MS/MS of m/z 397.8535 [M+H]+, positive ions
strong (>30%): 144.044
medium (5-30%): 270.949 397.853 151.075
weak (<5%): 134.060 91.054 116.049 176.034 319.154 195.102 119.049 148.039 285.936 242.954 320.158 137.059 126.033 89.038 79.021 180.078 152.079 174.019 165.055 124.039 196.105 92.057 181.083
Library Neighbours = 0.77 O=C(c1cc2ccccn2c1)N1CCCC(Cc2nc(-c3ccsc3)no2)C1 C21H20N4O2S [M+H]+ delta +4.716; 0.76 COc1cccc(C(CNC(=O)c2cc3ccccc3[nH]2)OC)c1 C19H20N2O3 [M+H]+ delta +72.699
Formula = C9H5I2NO
Fragments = 270.949 C9H6INO+; 144.044 C9H6NO+; 116.049 C8H6N+
Neutral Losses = I (an iodine radical) to 270.949
Smiles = Oc1c(I)cc(I)c2cccnc12
Name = iodoquinol
Instrument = Orbitrap ID-X
Collision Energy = stepped or merged NCE 20/45/60
